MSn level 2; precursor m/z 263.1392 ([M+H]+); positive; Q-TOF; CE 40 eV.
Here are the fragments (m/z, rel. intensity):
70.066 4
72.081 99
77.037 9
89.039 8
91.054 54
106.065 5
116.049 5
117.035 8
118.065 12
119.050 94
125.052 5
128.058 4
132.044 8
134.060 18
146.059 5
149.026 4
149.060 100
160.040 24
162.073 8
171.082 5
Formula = C14H18N2O3
Name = methyl 3-({[(2-methylcyclopropyl)carbamoyl]amino}methyl)benzoate
Smiles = COC(=O)c1cccc(CNC(=O)NC2CC2C)c1
